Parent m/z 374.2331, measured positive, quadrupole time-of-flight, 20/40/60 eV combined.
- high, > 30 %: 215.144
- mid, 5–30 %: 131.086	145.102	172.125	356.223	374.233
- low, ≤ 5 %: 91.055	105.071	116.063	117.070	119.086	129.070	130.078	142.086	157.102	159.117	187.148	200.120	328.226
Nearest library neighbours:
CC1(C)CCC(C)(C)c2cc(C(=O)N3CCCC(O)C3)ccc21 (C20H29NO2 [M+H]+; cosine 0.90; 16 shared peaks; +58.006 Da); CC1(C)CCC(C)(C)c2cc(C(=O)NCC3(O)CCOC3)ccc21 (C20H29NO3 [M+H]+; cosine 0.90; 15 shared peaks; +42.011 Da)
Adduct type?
[M+H]+
Which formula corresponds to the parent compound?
C22H31NO4
Structure, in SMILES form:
CC1(C)CCC(C)(C)c2cc(C(=O)NCC3(C(=O)O)CCOCC3)ccc21
What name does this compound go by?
4-{[(5,5,8,8-tetramethyl-5,6,7,8-tetrahydronaphthalen-2-yl)formamido]methyl}oxane-4-carboxylic acid
